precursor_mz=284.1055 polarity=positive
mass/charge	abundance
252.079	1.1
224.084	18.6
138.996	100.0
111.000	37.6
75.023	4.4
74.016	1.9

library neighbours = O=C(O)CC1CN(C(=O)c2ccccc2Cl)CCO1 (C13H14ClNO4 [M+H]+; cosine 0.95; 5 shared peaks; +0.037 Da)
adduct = [M+H]+
neutral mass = 283.0975
formula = C14H18ClNO3
smiles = COC(=O)C(CC(C)C)NC(=O)c1ccccc1Cl
instrument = Bruker timsTOF Pro 2
collision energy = stepped 20/40/60 eV
